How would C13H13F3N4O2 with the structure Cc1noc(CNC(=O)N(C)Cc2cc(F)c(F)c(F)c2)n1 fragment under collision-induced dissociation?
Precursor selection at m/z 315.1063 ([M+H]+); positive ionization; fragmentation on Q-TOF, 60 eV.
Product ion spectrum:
dominant (over 30%): 145.0265 [C7H4F3+]
intermediate (5 to 30%): 95.0293 [C6H4F+], 119.0106, 125.0201 [C7H3F2+]
Collision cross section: 168.2
